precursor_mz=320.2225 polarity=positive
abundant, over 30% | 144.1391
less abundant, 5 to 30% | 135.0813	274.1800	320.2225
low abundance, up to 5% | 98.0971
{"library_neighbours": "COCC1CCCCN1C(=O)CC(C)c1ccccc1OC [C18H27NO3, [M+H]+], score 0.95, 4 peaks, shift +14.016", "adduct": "[M+H]+", "candidate_formulas": "C12H29N7OS (-0.6 ppm), C19H29NO3 (+1.5 ppm), C16H30FNO4 (-2.1 ppm), C13H30N5O2P (+4.7 ppm), C14H27F2N5O (-9.8 ppm); 12 CHNOPSFCl formulas within 10 ppm", "formula": "C19H29NO3", "fragments": "274.1800 C17H24NO2+; 144.1391 C8H18NO+; 135.0813 C9H11O+; 98.0971 C6H12N+", "neutral_losses": "C2H6O (ethanol) to 274.1800", "smiles": "CCOCC1CCCCN1C(=O)CC(C)c1ccccc1OC", "instrument": "Bruker timsTOF Pro 2", "collision_energy": "20 eV", "ccs": "175.9"}
